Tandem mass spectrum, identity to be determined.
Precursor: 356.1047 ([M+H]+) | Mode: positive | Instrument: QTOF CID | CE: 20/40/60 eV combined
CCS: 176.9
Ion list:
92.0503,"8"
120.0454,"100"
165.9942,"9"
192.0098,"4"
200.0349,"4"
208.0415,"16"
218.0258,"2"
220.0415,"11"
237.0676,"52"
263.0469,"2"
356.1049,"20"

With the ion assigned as [M+H]+, the free molecule has mass 356.1047 - 1.0073 = 355.0974.
Taking C16H16F3N3OS from the 99 candidates at 10 ppm (+2.3 ppm error, RDBE 9).
Assign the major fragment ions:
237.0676 C9H12F3N2S+, loss of C7H5NO
220.0415 C9H9F3NS+, loss of C7H8N2O
208.0415 C8H9F3NS+, loss of C8H8N2O
165.9942 C5H3F3NS+, loss of C11H14N2O
120.0454 C7H6NO+, loss of C9H11F3N2S
Likely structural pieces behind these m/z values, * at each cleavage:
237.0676 *N1CCCC(c2nc(C(F)(F)F)cs2)C1
220.0415 *CCCC(C*)c1nc(C(F)(F)F)cs1
165.9942 *C(*)c1nc(C(F)(F)F)cs1
120.0454 *C(=O)Cc1ccncc1
The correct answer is 2-(pyridin-4-yl)-1-{3-[4-(trifluoromethyl)-1,3-thiazol-2-yl]piperidin-1-yl}ethan-1-one, C16H16F3N3OS, SMILES c1(CC(=O)N2CCCC(c3nc(C(F)(F)F)cs3)C2)ccncc1.
